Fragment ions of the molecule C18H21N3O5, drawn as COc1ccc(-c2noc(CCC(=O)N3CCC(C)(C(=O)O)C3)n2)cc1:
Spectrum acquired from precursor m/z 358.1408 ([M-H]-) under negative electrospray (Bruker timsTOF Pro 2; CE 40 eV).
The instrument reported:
128.073=999 "C6H10NO2-" | 173.036=105 "C9H5N2O2-" | 187.050=195 "C10H7N2O2-" | 188.074=75 "C11H10NO2-" | 231.064=79
